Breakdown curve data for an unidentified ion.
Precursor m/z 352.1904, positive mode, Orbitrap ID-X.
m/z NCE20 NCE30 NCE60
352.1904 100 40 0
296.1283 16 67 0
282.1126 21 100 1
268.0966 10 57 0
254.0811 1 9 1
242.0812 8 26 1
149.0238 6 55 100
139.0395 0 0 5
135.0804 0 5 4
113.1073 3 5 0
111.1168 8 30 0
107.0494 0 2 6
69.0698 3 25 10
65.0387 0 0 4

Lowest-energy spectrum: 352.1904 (C22H26NO3+) on top. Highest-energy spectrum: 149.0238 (C8H5O3+) on top.
Adduct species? [M+H]+
Main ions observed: 296.1283 C18H18NO3+, 282.1126 C17H16NO3+, 268.0966 C16H14NO3+, 242.0812 C14H12NO3+, 149.0238 C8H5O3+, 111.1168 C8H15+, 69.0698 C5H9+
Which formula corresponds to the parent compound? C22H25NO3
What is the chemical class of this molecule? Tetralins
Structure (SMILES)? c1(NC(=O)c2ccc(C(=O)O)cc2)ccc2c(c1)C(C)(C)CCC2(C)C
Name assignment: Tamibarotene
